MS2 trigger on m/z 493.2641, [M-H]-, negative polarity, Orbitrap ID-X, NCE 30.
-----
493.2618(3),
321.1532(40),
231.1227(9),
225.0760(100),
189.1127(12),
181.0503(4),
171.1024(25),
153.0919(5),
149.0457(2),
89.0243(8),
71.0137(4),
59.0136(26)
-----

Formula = C23H42O11
Fragments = 231.1227 C11H19O5-; 225.0760 C11H13O5-; 189.1127 C9H17O4-; 171.1024 C9H15O3-; 153.0919 C9H13O2-; 89.0243 C3H5O3-; 71.0137 C3H3O2-; 59.0136 C2H3O2-
Smiles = CCC(C)C(CC(O)CC(=O)O)OC(=O)CC(O)CC(OC1OC(CO)C(O)C1O)C(C)CC
